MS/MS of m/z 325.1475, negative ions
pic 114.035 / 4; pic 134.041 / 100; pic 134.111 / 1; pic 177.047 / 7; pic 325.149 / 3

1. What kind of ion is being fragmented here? [M-H]-
2. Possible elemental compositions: C18H19FN4O (+1.5 ppm), C18H27FS2 (+2.9 ppm), C14H27FO5S (-4.7 ppm), C11H16F2N10 (+6.2 ppm), C15H29ClFO2P (-9.2 ppm); 41 CHNOPSFCl formulas within 10 ppm
3. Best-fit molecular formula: C18H19FN4O
4. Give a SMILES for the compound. CCn1ncc2c1CCCC2NC(=O)c1cc2cc(F)ccc2[nH]1
5. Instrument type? Bruker timsTOF Pro 2
6. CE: 40 eV
7. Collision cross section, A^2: 187.3
